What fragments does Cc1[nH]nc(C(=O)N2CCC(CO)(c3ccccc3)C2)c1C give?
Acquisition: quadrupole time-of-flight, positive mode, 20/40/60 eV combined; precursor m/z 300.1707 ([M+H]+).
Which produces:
[123.056,100%];
[300.171,36%];
[160.112,19%];
[178.123,10%];
[91.054,9%];
[282.160,4%];
[143.086,3%]
